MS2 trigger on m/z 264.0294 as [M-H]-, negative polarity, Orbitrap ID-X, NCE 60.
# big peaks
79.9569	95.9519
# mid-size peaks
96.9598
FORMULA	C7H11N3O6S
DIAGNOSTIC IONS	96.9598 = hydrogen sulfate, 79.9569 = SO3 radical anion
RDBE	4
CLASS	Carboxylic acids and derivatives / Amino acids, peptides, and analogues
SMILES	NC(=O)C1CCC2CN1C(=O)N2OS(=O)(=O)O
NAME	Avibactam
